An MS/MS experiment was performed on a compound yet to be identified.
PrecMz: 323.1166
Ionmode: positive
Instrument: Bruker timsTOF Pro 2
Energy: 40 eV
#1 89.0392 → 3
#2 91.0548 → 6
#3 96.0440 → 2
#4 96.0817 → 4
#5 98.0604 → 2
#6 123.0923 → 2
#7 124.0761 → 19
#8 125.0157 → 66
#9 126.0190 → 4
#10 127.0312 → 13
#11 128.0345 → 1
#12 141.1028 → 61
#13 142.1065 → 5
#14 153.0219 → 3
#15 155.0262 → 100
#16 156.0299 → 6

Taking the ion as [M+H]+, the neutral mass is 323.1166 - 1.0073 = 322.1093 Da.
Mass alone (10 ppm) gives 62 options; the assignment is C16H19ClN2O3, error +2.8 ppm, RDBE 8.
The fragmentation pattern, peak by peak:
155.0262 C8H8ClO+, loss of C8H12N2O2
141.1028 C7H13N2O+, loss of C9H7ClO2
127.0312 C7H8Cl+, loss of C9H12N2O3
125.0157 C7H6Cl+, loss of C9H14N2O3; chlorobenzyl
124.0761 C7H10NO+, loss of C9H10ClNO2
96.0817 C6H10N+, loss of C10H10ClNO3
91.0548 C7H7+, loss of C9H13ClN2O3; benzyl/tropylium
Record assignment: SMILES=COc1ccc(Cl)cc1CC(=O)N1CCCC2C(=O)NCC21; formula=C16H19ClN2O3
Stereochemistry: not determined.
